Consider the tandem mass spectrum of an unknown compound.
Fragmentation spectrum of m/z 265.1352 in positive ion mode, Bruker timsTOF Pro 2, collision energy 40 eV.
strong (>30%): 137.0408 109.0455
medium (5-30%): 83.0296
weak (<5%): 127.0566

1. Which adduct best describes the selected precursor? [M+H]+
2. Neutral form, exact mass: 264.1274
3. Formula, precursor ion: C14H18FN2O2+
4. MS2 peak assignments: 137.0408 C8H6FO+; 109.0455 C7H6F+
5. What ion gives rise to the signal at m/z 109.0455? C7H6F+
6. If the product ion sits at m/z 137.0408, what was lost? C6H12N2O
7. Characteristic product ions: 109.0455 = fluorobenzyl
8. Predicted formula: C14H17FN2O2
9. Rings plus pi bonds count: 7
10. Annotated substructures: amide, benzene ring, pyrrolidine, aryl fluoride
11. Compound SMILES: Cc1cc(F)cc(C(=O)N2CC(C)C(C(N)=O)C2)c1
